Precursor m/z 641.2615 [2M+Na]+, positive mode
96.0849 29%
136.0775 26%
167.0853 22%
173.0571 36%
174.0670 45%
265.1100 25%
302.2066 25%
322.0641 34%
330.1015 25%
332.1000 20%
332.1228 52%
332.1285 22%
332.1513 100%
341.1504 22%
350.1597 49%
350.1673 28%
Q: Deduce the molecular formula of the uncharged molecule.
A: C19H19NO3
Q: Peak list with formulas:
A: 332.1228 C19H19NNaO3+, 174.0670 C11H10O2+, 136.0775 C8H10NO+
Q: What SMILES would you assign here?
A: C1OCCC1C(=O)Nc1cccc(-c2ccc3c(c2)CCO3)c1
Q: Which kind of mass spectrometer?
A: Bruker timsTOF Pro 2
Q: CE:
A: 60 eV
Q: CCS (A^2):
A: 243.5
